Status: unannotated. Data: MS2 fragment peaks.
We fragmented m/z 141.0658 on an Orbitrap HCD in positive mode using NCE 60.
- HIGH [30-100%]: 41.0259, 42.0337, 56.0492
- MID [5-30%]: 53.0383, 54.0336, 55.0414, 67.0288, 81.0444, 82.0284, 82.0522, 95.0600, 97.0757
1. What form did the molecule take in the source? [M+H]+
2. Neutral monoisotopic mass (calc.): 140.0586
3. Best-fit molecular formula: C6H8N2O2
4. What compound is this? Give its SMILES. OC(=O)c1cc(C)nn1C
